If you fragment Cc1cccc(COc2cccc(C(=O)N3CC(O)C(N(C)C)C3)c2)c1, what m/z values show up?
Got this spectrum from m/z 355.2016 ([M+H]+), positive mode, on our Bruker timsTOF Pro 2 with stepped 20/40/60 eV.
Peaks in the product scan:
79.055 5
105.070 100
154.078 9
169.102 10
179.086 10
197.096 8
225.091 86
355.202 75
